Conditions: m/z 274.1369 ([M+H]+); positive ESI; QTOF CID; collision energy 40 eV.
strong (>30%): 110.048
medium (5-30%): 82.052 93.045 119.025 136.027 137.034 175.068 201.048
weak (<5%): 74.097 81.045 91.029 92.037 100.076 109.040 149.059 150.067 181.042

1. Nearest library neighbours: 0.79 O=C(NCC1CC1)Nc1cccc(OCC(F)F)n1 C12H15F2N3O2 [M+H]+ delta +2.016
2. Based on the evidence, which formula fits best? C12H17F2N3O2
3. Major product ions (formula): 175.068 C7H9F2N2O+; 137.034 C6H5N2O2+; 136.027 C6H4N2O2+; 119.025 C6H3N2O+; 110.048 C5H6N2O+
4. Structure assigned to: 1-[2-(2,2-difluoroethoxy)pyridin-3-yl]-3-methyl-3-(propan-2-yl)urea
5. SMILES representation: CC(C)N(C)C(=O)Nc1cccnc1OCC(F)F
